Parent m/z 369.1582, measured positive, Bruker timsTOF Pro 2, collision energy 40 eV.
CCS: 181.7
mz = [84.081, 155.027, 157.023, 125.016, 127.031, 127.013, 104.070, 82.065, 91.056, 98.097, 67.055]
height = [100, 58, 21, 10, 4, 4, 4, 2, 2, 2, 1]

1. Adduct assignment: [M+H]+
2. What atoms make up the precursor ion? C18H26ClN2O4+
3. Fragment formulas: 155.027 C8H8ClO+, 125.016 C7H6Cl+, 84.081 C5H10N+
4. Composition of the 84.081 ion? C5H10N+
5. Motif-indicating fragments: 125.016 = chlorobenzyl; 84.081 = tetrahydropyridinium (piperidine type)
6. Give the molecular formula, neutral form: C18H25ClN2O4
7. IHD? 7
8. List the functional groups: carboxylic acid, amide, methoxy, tertiary amine, benzene ring, piperidine, aryl chloride
9. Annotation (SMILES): CCN(CC(=O)O)C1CCN(C(=O)Cc2cc(Cl)ccc2OC)CC1
